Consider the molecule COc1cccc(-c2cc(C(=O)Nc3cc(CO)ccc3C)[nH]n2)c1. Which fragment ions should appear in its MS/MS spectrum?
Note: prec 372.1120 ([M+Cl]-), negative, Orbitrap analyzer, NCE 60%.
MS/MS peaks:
mz,intensity,formula
41.9981,13,CNO-
44.9978,10,
61.9879,15,
106.0658,5,C7H8N-
118.0294,7,C7H4NO-
130.0533,7,C8H6N2-
132.0451,6,C8H6NO-
143.0243,6,
158.0480,100,
173.0714,52,C10H9N2O-
